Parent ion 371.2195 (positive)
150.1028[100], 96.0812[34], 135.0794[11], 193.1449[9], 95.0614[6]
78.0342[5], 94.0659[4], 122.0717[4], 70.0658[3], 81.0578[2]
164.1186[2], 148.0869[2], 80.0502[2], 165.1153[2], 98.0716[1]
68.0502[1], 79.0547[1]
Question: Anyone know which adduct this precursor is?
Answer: [M+H]+
Question: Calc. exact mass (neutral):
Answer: 370.2117
Question: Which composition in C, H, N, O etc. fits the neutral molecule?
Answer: C19H26N6O2
Question: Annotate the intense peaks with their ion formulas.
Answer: 193.1449 C10H17N4+, 150.1028 C8H12N3+, 96.0812 C6H10N+
Question: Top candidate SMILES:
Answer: CCc1nc(C2CCN(CC(=O)Nc3ccc(NC(C)=O)cc3)CC2)n[nH]1
Question: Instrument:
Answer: Bruker timsTOF Pro 2
Question: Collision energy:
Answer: 60 eV
Question: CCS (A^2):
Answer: 199.7
